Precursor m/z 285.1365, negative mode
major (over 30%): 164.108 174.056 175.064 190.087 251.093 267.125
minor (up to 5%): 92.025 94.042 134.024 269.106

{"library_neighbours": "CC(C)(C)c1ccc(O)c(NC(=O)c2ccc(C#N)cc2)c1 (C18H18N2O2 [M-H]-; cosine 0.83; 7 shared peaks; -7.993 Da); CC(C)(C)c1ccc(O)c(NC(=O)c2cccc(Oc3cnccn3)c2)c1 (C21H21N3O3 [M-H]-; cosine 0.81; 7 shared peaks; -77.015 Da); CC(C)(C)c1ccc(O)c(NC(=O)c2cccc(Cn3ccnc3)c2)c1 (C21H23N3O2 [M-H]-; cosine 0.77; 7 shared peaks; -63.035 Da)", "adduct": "[M-H]-", "formula": "C15H18N4O2", "groups": "amide; phenol; benzene ring", "smiles": "CC(C)(C)c1ccc(O)c(NC(=O)c2nccnc2N)c1", "name": "3-amino-N-(5-tert-butyl-2-hydroxyphenyl)pyrazine-2-carboxamide", "instrument": "Bruker timsTOF Pro 2", "collision_energy": "40 eV", "ccs": "172.9"}
